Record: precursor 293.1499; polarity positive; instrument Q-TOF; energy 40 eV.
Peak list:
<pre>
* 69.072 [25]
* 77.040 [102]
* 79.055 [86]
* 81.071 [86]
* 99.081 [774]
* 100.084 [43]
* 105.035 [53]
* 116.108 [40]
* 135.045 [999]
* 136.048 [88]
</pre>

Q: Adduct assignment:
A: [M+H]+
Q: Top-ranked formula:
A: C15H20N2O4
Q: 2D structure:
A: c1cc(CNC(=O)NCC2CCOCC2)c2c(c1)OCO2
